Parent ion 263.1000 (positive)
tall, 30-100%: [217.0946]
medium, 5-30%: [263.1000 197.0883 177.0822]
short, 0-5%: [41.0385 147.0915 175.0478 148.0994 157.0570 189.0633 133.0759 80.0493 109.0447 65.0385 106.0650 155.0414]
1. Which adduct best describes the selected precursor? [M+H]+
2. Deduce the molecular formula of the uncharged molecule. C11H13F3N2O2
3. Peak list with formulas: 217.0946 C10H12F3N2+, 197.0883 C10H11F2N2+, 177.0822 C10H10FN2+, 147.0915 C9H11N2+, 41.0385 C3H5+
4. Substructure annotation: carboxylic acid, pyrazole, trifluoromethyl
5. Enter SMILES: C(CC)(C(=O)O)n1nc(C(F)(F)F)c2c1CCC2
6. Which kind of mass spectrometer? Orbitrap ID-X, MSn scans merged into one pseudo-MS2
7. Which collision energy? NCE 20/30/40/60 merged
